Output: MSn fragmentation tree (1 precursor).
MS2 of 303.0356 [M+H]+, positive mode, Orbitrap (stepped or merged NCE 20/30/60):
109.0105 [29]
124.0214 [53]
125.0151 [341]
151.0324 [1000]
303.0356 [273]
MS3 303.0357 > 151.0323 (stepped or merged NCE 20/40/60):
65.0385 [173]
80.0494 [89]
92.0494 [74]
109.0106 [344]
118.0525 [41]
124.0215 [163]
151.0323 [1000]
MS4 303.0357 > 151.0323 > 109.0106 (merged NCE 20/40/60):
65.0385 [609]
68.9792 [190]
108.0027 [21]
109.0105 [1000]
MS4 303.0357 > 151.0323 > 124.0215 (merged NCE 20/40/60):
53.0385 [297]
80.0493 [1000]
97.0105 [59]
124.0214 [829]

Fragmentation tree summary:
C15H12ClN2OS+ -(C8H5ClO)-> C7H7N2S+ -(CH2N2)-> C6H5S+
C15H12ClN2OS+ -(C8H5ClO)-> C7H7N2S+ -(CHN)-> C6H6NS+
FORMULA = C15H11ClN2OS
SMILES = O=C(Cc1ccccc1Cl)Nc1nc2ccccc2s1
